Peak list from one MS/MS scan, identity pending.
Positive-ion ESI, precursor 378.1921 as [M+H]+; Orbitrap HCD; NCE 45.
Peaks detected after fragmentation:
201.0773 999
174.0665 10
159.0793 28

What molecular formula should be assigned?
C21H23N5O2
What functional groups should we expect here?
urea; benzene ring; pyridine; morpholine; imidazole
Give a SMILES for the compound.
CC1CN(C(=O)NCc2ccc(-n3ccnc3)nc2)CC(c2ccccc2)O1
